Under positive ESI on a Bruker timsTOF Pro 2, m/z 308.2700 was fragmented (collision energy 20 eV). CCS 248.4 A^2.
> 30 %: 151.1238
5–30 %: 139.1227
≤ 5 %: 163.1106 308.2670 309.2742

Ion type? [M+H]+
Possible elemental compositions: C18H33N3O (+1.2 ppm), C15H34FN3O2 (-2.5 ppm), C11H30FN9 (+6.2 ppm)
Neutral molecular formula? C18H33N3O
Rings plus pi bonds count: 4
Q: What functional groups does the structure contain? secondary amine, pyrazole
Assigned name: {[(2S,3R)-2-tert-butyloxolan-3-yl]methyl}[(3,5-dimethyl-1-propyl-1H-pyrazol-4-yl)methyl]amine
Canonical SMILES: CCCn1nc(C)c(CNCC2CCOC2C(C)(C)C)c1C
